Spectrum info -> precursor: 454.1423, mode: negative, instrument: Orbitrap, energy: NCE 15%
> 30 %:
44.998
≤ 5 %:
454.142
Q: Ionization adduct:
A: [M+HCOO]-
Q: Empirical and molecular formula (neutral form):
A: C22H20FN3O4
Q: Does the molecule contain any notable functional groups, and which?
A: amide; alcohol; benzene ring; piperazine; aryl fluoride
Q: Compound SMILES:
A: O=C(c1ccc(-c2nc3ccc(F)cc3o2)cc1)N1CCN(C(=O)C2(O)CC2)CC1
